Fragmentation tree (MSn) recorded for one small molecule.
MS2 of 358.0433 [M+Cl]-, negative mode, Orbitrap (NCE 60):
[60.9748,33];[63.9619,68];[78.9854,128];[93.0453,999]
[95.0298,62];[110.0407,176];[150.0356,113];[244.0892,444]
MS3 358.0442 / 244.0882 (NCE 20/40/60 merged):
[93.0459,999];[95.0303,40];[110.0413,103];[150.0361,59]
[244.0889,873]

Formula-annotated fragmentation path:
C14H14ClFN3O3S-, minus CH3ClO2S gives C13H11FN3O-
Proposed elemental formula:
C14H14FN3O3S
SMILES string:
N(C(=O)CN(c1cccc(F)c1)S(C)(=O)=O)c1cccnc1
